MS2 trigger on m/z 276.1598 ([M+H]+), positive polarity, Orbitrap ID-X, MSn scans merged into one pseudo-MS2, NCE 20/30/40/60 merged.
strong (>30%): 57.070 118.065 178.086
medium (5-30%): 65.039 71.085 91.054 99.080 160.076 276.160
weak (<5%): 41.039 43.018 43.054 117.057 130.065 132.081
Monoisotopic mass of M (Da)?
275.1521
Molecular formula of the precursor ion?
C16H22NO3+
What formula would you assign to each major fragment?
178.086 C10H12NO2+; 118.065 C8H8N+; 57.070 C4H9+
Which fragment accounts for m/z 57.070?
C4H9+
Seeing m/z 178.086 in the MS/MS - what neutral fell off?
C6H10O
Diagnostic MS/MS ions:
91.054 = benzyl/tropylium, 57.070 = butyl cation
Which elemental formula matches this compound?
C16H21NO3
Rings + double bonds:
7
Structural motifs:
carboxylic acid, amide, benzene ring
What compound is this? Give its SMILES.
CC(C)(C)CC(=O)N1CC(CC(=O)O)c2ccccc21
